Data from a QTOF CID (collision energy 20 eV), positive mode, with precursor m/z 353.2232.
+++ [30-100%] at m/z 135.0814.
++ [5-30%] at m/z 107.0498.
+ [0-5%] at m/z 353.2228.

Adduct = [M+H]+
Candidate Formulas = C22H28N2O2 (+2.4 ppm), C17H28F4N2O (+6.1 ppm), C17H26F2N6 (-7.9 ppm); 30 CHNOPSFCl formulas within 10 ppm
Formula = C22H28N2O2
Precursor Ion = C22H29N2O2+
Fragments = 135.0814 C9H11O+; 107.0498 C7H7O+
Smiles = C(C(=O)NC1CCCc2ccccc21)N(C)Cc1ccc(OCC)cc1
